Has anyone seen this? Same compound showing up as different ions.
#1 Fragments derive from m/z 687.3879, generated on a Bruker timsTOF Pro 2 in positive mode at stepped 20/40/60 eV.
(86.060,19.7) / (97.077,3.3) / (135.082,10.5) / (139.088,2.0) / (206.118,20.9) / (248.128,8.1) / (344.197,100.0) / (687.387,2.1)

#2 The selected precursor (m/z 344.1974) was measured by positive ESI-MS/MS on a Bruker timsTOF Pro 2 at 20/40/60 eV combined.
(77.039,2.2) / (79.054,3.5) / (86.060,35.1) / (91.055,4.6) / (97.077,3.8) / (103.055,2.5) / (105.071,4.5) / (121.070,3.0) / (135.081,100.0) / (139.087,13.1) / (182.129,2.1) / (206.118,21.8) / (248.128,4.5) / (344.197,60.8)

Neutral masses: 343.1903 from 687.3879 as [2M+H]+; 343.1901 from 344.1974 as [M+H]+.
FORMULA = C19H25N3O3
FRAGMENTS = from the [2M+H]+ precursor, 344.197 C19H26N3O3+, 248.128 C14H18NO3+, 206.118 C12H16NO2+, 135.082 C9H11O+, 86.060 C4H8NO+
SMILES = COc1ccc(CC(=O)N2CCOCC2c2c(C)n[nH]c2C)c(C)c1
